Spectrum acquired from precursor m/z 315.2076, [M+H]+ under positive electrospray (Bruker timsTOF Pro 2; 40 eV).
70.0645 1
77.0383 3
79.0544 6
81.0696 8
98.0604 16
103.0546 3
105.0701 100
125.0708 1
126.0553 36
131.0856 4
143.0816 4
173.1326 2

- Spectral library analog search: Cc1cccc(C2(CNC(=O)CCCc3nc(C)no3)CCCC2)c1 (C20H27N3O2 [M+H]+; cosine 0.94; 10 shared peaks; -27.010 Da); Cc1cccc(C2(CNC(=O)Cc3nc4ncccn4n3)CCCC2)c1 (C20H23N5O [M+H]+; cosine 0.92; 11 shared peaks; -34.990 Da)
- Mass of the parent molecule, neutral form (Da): 314.1994
- Neutral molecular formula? C19H26N2O2
- Hallmark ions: 77.0383 = phenyl
- Anyone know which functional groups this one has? amide; lactam; benzene ring
- Top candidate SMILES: N1CCC(C(=O)NCC2(c3cccc(C)c3)CCCC2)CC1=O
